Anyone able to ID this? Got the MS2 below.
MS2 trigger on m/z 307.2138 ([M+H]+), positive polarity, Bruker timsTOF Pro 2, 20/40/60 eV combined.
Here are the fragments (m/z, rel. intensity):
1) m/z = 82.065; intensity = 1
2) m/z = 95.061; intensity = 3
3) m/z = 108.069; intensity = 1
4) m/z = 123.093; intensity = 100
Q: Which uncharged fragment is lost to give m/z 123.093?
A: C9H16N2O2
Q: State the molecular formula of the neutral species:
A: C16H26N4O2
Q: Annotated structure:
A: CCc1nn(C)cc1CN1CCN(C(=O)C2CCCO2)CC1
